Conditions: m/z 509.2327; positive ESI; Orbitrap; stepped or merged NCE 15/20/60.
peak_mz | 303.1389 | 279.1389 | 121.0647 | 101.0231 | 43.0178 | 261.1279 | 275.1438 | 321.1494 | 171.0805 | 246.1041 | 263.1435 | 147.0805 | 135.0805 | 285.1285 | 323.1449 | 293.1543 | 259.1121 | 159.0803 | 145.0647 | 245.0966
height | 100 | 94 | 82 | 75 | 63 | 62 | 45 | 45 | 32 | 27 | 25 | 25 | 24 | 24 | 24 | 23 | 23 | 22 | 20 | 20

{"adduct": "[M+H]+", "precursor_ion": "C27H35F2O7+", "fragments": "303.1389 C18H20FO3+; 279.1389 C16H20FO3+; 121.0647 C8H9O+; 101.0231 C4H5O3+; 43.0178 C2H3O+", "formula": "C27H34F2O7", "rdbe": "10", "class": "Steroids and steroid derivatives / Pregnane steroids", "name": "difluprednate", "smiles": "CCCC(=O)OC1(C(=O)COC(C)=O)CCC2C3CC(F)C4=CC(=O)C=CC4(C)C3(F)C(O)CC21C"}
